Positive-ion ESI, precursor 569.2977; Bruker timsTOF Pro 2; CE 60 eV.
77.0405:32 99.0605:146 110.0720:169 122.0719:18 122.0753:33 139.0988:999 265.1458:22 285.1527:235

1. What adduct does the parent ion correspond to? [2M+H]+
2. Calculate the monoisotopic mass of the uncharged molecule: 284.1449
3. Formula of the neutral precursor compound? C13H18F2N4O
4. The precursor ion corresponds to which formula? C26H37F4N8O2+
5. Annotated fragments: 285.1527 C13H19F2N4O+; 99.0605 C6H8F+
6. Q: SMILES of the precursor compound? O=C(NCc1nncn1C1CC1)C1CCCC(F)(F)C1
